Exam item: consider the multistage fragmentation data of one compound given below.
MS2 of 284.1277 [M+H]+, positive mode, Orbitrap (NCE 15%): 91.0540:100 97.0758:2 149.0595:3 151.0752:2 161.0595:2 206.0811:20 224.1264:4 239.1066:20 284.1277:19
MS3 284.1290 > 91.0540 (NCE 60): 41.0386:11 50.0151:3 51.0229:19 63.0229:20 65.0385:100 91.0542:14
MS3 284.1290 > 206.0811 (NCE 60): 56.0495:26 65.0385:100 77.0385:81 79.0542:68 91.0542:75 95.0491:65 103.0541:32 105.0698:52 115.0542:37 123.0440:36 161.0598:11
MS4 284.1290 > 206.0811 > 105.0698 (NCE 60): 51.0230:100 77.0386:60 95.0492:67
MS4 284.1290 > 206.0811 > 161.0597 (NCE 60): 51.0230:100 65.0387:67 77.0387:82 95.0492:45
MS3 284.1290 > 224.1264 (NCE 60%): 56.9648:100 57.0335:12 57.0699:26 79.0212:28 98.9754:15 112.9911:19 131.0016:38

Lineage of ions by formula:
C17H18NO3+ -(C10H11NO3)-> C7H7+
C17H18NO3+ -(C6H6)-> C11H12NO3+ -(C3H3NO3)-> C8H9+
C17H18NO3+ -(C6H6)-> C11H12NO3+ -(CH3NO)-> C10H9O2+
C17H18NO3+ -(C5)-> C12H18NO3+
formula: C17H17NO3
smiles: CC1Oc2ccccc2OC1C(=O)NCc1ccccc1
